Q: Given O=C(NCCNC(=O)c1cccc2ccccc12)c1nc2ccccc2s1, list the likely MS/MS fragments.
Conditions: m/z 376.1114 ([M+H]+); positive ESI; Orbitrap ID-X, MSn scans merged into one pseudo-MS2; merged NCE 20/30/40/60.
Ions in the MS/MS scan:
mass/charge,relative abundance,Annotation
51.0229,11,
75.0228,6,
77.0385,17,C6H5+
95.0491,12,
105.0446,4,
126.0463,10,C10H6+
127.0541,28,C10H7+
145.0646,43,
155.0490,100,C11H7O+
155.0601,66,
204.0589,8,C10H10N3S+
376.1115,5,C21H18N3O2S+
